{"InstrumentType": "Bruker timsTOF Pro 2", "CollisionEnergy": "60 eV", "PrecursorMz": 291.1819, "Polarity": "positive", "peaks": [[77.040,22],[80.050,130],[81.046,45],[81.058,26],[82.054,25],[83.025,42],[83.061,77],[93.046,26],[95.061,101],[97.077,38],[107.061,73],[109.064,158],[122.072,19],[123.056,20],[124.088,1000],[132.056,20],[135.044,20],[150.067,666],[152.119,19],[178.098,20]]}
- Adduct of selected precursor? [M+H]+
- m/z 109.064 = C7H9O+
- The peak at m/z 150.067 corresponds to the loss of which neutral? C8H15NO
- Suggest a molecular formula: C15H22N4O2
- In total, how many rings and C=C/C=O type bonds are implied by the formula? 7
- Does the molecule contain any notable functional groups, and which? urea; pyrazole
- In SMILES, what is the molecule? Cn1nc(C2CCC2)cc1NC(=O)NC1CC2CCC1O2
